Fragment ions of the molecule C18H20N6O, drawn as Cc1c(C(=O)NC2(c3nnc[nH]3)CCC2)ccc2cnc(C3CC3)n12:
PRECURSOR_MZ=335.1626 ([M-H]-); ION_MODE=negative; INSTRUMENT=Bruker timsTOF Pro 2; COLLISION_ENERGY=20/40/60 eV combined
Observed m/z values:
68.0260:26 109.0523:290 120.0567:463 135.0307:41 137.0827:62 163.0625:94 170.0841:100 171.0930:206 214.0987:69 238.0993:52 307.1326:371 335.1636:999
CCS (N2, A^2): 187.9
